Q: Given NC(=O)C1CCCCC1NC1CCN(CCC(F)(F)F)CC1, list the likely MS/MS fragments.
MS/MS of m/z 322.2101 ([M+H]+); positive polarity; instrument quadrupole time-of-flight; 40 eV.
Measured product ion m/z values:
strong (>30%): 180.100 [C8H13F3N+]
medium (5-30%): 152.069 [C6H9F3N+] 178.085 [C8H11F3N+]
weak (<5%): 124.037 [C4H5F3N+] 126.053 [C4H7F3N+]
